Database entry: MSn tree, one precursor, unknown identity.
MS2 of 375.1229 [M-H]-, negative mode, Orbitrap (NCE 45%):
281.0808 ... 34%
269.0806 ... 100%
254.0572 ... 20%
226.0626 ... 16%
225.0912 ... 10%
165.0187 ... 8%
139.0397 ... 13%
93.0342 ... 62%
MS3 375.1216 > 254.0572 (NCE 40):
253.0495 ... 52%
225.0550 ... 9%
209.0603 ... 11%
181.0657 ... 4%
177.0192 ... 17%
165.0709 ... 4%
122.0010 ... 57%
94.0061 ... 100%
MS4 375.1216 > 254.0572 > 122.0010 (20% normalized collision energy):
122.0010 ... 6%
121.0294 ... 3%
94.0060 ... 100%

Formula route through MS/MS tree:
C23H19O5- -(C8H9O)-> C15H10O4-
Chemical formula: C23H20O5
Which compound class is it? Linear diarylheptanoids
Inferred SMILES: COc1cc(O)c(Cc2ccccc2O)c(O)c1C(=O)C=Cc1ccccc1
